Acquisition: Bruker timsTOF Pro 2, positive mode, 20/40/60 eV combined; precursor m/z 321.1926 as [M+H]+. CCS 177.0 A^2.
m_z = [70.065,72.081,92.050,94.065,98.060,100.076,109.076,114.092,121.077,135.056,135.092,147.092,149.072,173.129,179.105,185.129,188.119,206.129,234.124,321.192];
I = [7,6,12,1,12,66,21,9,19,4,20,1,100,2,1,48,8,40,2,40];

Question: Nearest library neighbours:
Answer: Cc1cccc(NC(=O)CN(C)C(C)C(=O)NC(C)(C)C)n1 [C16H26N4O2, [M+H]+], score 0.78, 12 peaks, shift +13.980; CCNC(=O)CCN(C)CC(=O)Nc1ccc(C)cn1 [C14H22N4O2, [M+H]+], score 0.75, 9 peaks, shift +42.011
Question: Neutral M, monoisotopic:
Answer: 320.1848
Question: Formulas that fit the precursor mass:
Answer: C9H24N10OS (-0.6 ppm), C16H24N4O3 (+1.5 ppm), C10H25N8O2P (+4.7 ppm), C11H22F2N8O (-9.8 ppm), C12H20N10O (+9.9 ppm); 20 CHNOPSFCl formulas within 10 ppm
Question: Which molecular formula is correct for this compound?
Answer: C16H24N4O3
Question: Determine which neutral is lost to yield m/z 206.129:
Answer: C5H9NO2
Question: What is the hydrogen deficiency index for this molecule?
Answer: 7
Question: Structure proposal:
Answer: Cc1cccc(NC(=O)CN(C)C(C)C(=O)N2CCOCC2)n1
